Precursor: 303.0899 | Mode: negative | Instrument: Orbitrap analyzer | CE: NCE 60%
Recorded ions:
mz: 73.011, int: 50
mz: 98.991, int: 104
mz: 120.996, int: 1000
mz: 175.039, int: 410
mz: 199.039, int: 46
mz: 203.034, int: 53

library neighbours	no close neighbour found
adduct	[M-H]-
neutral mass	304.0981
formula	C13H20O6S
precursor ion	C13H19O6S-
fragments	120.996 C3H5O3S-
class	Fatty acids and conjugates
groups	carboxylic acid, lactone, ketone, alcohol, thioether
smiles	CC1CCC(=O)CC(SCC(O)C(=O)O)CCC(=O)O1
